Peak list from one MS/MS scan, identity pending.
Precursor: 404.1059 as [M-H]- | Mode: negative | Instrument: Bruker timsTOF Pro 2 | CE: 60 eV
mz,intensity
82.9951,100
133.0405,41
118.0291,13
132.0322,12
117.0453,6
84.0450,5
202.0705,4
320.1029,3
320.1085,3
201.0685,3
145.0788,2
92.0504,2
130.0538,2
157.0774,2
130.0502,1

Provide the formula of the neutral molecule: C22H19N3O3S
Proposed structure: O=C(Nc1ccccc1N1CCCC1=O)c1cccc(NC(=O)c2cccs2)c1
